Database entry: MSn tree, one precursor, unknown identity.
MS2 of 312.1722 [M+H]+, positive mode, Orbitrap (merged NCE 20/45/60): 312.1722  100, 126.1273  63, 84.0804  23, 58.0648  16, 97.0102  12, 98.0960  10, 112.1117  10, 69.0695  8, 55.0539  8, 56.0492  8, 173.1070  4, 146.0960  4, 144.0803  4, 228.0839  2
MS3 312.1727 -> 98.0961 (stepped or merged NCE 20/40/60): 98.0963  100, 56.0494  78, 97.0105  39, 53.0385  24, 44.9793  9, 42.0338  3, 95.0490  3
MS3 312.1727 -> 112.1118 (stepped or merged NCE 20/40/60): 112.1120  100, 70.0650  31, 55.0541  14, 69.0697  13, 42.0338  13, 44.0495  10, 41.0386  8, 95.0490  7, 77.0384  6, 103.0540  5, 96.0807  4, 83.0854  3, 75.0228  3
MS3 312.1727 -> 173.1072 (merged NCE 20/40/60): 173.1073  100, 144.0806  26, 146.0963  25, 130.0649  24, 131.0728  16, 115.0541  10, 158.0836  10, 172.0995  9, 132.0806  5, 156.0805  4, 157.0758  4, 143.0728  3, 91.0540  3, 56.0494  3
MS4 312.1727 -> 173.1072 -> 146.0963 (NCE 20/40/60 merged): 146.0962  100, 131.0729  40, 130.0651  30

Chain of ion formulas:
C17H27ClNO2+ -(C11H15ClO2)-> C6H12N+
C17H27ClNO2+ -(C10H13ClO2)-> C7H14N+
- What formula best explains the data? C17H26ClNO2
- Resolved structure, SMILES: Cc1cc(Cl)ccc1OCCOCCN1CCC(C)CC1
